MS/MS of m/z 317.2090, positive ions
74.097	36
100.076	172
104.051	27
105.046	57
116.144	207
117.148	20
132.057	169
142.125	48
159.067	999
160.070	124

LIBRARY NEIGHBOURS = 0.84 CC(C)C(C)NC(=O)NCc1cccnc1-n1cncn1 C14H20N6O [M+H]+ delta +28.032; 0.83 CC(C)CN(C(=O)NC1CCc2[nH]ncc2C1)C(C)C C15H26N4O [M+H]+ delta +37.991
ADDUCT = [M+H]+
FORMULA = C16H24N6O
FRAGMENTS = 159.067 C8H7N4+; 142.125 C8H16NO+; 116.144 C7H18N+; 105.046 C6H5N2+; 100.076 C5H10NO+
GROUPS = urea, pyridine
SMILES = c1(-n2cncn2)ncccc1CNC(=O)N(CC(C)C)C(C)C
INSTRUMENT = Bruker timsTOF Pro 2
COLLISION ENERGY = 40 eV
CCS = 176.7
